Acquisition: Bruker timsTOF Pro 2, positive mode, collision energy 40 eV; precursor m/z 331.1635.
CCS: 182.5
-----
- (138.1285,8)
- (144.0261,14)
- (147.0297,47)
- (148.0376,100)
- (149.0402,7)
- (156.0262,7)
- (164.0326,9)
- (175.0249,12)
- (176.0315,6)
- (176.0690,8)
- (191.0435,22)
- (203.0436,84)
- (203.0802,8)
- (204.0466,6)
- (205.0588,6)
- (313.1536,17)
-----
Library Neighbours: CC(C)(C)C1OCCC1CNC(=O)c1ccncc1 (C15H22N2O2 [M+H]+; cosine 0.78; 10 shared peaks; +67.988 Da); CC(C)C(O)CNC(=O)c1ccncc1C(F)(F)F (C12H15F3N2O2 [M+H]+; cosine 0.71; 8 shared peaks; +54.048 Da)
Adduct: [M+H]+
Formula: C16H21F3N2O2
Fragments: 203.0436 C8H6F3N2O+; 148.0376 C6H5F3N+; 147.0297 C6H4F3N+
Smiles: CC(O)(CNC(=O)c1ccncc1C(F)(F)F)C1CCCCC1
